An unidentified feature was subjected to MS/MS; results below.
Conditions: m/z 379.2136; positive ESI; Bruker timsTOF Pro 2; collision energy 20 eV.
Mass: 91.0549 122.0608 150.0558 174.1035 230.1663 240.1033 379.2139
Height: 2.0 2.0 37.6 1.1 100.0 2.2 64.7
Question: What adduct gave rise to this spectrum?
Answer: [M+H]+
Question: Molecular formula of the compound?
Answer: C22H26N4O2
Question: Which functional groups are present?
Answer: amide, benzene ring, pyridine, pyrazole
Question: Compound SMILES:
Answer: Cc1ccn(CC(=O)Nc2cc(C(C)(C)C)nn2Cc2ccccc2)c(=O)c1
